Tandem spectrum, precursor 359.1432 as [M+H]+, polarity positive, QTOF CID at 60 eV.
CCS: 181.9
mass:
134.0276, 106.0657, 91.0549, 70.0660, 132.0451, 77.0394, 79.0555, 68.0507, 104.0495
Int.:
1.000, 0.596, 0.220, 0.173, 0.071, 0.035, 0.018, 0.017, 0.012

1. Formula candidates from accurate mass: C19H22N2O3S (+2.3 ppm), C11H18N8O6 (+2.8 ppm), C12H16F6N6 (+5.2 ppm), C12H25ClFN4O3P (+6.3 ppm), C24H22OS (-9.0 ppm); 90 CHNOPSFCl formulas within 10 ppm
2. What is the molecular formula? C19H22N2O3S
3. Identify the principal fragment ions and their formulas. 134.0276 C4H8NO2S+, 132.0451 C8H6NO+, 106.0657 C7H8N+, 91.0549 C7H7+, 77.0394 C6H5+, 70.0660 C4H8N+
4. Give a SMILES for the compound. N(C(=O)CCN1CCCS1(=O)=O)c1ccccc1Cc1ccccc1
